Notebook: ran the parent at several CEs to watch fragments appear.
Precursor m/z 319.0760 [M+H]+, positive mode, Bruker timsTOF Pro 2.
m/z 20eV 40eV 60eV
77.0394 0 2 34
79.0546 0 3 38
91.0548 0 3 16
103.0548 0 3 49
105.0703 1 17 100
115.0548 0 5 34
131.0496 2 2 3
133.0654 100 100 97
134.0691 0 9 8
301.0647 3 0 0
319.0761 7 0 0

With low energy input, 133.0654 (C9H9O+) is the prominent product ion; with high energy input, 105.0703 (C8H9+) is.
Assign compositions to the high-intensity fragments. 133.0654 C9H9O+; 115.0548 C9H7+; 105.0703 C8H9+; 103.0548 C8H7+; 91.0548 C7H7+; 79.0546 C6H7+; 77.0394 C6H5+. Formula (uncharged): C15H14N2O4S. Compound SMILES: O=C(O)c1csc(CNC(=O)C2OCCc3ccccc32)n1.
